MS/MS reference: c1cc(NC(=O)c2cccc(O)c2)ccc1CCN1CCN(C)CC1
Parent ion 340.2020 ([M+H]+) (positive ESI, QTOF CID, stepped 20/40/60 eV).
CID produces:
[340.2031,100]
[121.0289,64]
[240.1029,21]
[93.0338,11]
[120.0808,7]
[121.0651,3]
[247.1448,2]
CCS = 185.0
